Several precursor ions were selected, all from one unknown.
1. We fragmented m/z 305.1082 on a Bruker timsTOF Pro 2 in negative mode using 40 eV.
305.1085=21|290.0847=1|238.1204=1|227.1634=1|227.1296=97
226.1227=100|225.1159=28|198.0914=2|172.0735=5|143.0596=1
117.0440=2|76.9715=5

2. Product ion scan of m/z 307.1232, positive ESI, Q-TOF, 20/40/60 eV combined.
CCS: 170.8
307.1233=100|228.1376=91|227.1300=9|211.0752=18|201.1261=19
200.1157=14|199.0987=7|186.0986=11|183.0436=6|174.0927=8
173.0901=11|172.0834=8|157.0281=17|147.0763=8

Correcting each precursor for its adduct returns 306.1155 from 305.1082 as [M-H]-; 306.1159 from 307.1232 as [M+H]+.
Q: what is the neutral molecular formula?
C14H18N4O2S
Fragment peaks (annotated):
from the [M-H]- precursor, 227.1296 C13H15N4-; 226.1227 C13H14N4-; 225.1159 C13H13N4-; 76.9715 CHO2S-
Top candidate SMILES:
CS(=O)(=O)Nc1cccc(-c2nnc3n2CCCCC3)c1
